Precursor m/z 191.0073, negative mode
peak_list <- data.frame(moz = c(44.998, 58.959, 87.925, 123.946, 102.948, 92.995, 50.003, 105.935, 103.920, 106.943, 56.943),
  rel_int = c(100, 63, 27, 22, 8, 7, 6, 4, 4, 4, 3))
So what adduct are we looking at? [M-H]-. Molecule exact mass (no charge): 192.0147. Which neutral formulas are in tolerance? C6H3F3N2O2 (-0.4 ppm), C11H6ClF (+1.9 ppm), C7H7F2O2P (-3.1 ppm), C8H7ClF2O (-4.0 ppm). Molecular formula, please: C6H3F3N2O2. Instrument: Orbitrap ID-X. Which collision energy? 60% (normalized).
